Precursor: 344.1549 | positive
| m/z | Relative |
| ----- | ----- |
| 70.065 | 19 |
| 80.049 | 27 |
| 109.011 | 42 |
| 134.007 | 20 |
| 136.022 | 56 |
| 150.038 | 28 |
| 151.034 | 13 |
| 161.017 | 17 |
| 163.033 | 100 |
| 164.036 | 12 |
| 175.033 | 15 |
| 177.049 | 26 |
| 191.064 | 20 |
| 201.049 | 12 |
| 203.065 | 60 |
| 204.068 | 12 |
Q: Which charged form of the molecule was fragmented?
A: [M+H]+
Q: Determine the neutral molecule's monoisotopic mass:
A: 343.1467
Q: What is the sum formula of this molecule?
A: C17H21N5OS
Q: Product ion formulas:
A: 203.065 C11H11N2S+; 191.064 C10H11N2S+; 177.049 C9H9N2S+; 163.033 C8H7N2S+; 136.022 C7H6NS+; 134.007 C7H4NS+; 80.049 C5H6N+; 70.065 C4H8N+
Q: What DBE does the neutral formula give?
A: 10
Q: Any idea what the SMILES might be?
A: N1(c2nc3ccccc3s2)CCCN(Cc2noc(CC)n2)CC1
Q: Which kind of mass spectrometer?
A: Bruker timsTOF Pro 2
Q: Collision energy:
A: 60 eV
Q: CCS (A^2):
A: 177.1
